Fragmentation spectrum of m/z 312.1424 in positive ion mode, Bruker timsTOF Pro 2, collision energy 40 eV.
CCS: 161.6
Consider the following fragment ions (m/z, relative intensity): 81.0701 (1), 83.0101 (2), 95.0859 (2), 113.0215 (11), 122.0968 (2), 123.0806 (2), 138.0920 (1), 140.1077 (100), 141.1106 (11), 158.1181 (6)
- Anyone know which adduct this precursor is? [M+H]+
- Elemental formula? C13H20F3NO4
- Annotated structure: O=C(O)CCC1CCCCN1C(=O)CCOCC(F)(F)F
